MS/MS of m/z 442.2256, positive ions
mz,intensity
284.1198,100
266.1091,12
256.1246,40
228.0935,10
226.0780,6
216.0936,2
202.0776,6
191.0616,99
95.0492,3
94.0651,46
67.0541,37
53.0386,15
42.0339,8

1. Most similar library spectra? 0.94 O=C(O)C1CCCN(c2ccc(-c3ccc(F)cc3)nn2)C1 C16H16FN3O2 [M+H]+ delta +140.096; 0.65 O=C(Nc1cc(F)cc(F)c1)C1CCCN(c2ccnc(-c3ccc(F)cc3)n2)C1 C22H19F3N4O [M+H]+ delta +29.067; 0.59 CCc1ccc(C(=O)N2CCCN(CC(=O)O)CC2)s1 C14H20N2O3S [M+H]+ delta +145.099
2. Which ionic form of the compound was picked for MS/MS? [M+H]+
3. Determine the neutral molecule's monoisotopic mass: 441.2176
4. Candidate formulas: C25H32ClN3O2 (0.0 ppm), C18H31F4N5OS (-0.5 ppm), C18H32ClN9S (-1.5 ppm), C23H28FN5O3 (+1.6 ppm), C15H32F5N5O2S (-3.1 ppm); 50 CHNOPSFCl formulas within 5 ppm
5. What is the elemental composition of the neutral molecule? C23H28FN5O3
6. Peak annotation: 284.1198 C16H15FN3O+; 256.1246 C15H15FN3+; 94.0651 C6H8N+; 67.0541 C5H7+; 53.0386 C4H5+
7. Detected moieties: amide, carbamate, benzene ring, piperidine, piperazine, aryl fluoride
8. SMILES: N1(c2ccc(-c3ccc(F)cc3)nn2)CCCC(C(=O)N2CCN(C(=O)OCC)CC2)C1
9. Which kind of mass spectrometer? Orbitrap ID-X
10. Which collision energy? 60% (normalized)
